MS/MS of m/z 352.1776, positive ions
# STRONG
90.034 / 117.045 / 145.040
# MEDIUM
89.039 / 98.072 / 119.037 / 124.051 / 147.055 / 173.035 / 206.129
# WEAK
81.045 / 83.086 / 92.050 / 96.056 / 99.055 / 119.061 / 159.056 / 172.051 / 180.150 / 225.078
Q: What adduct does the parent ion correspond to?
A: [M+H]+
Q: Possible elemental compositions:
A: C13H26ClF4N3O (+0.8 ppm), C19H21N5O2 (+2.3 ppm), C18H26ClN3O2 (-2.9 ppm), C11H25N7O4S (+4.1 ppm), C13H23F2N5O4 (-4.2 ppm); 40 CHNOPSFCl formulas within 10 ppm
Q: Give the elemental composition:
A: C19H21N5O2
Q: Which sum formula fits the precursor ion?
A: C19H22N5O2+
Q: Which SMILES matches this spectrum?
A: C(=O)(Nc1cc(C2CCCCC2)nn1C)c1n[nH]c2ccccc2c1=O
Q: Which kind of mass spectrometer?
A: Bruker timsTOF Pro 2
Q: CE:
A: 60 eV
Q: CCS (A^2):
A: 191.7
